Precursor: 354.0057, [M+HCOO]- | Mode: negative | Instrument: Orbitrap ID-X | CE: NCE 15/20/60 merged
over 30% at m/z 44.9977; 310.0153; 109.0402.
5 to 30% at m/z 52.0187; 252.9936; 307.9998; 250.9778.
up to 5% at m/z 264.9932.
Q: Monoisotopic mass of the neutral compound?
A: 309.0072
Q: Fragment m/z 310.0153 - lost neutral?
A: CO2
Q: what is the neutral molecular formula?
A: C13H9Cl2N3O2
Q: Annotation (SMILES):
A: Clc1cc(Cn2cc(C#N)c(=O)n(C)c2=O)ccc1Cl
Q: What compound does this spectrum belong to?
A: 1-(3,4-dichlorobenzyl)-3-methyl-2,4-dioxo-1,2,3,4-tetrahydro-5-pyrimidinecarbonitrile
